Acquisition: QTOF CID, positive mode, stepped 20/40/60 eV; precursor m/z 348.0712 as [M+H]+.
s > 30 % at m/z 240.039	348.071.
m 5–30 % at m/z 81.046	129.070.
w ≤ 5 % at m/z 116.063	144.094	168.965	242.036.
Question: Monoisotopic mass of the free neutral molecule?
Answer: 347.0633
Question: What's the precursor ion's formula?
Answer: C16H19BrN3O+
Question: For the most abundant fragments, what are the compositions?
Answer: 240.039 C11H15BrN+, 168.965 C7H6Br+, 144.094 C11H12+, 129.070 C10H9+, 81.046 C4H5N2+
Question: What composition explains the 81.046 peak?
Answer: C4H5N2+
Question: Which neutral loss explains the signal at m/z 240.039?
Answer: C5H4N2O
Question: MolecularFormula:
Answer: C16H18BrN3O
Question: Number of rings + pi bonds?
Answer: 9
Question: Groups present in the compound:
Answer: amide, benzene ring, piperidine, pyrazole, aryl bromide
Question: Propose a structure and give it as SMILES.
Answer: c1cccc(C2CCN(C(=O)Cc3ccn[nH]3)CC2)c1Br
